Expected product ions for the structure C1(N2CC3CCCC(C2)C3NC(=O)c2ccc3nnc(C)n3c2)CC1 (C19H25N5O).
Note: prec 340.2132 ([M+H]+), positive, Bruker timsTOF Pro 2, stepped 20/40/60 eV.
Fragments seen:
340.2141 Th / 100 [C19H26N5O+], 112.1127 Th / 37 [C7H14N+], 160.0507 Th / 34 [C8H6N3O+], 177.0771 Th / 12 [C8H9N4O+], 119.0241 Th / 8, 107.0861 Th / 6 [C8H11+], 70.0653 Th / 6 [C4H8N+], 132.0583 Th / 4
CCS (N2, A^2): 194.1
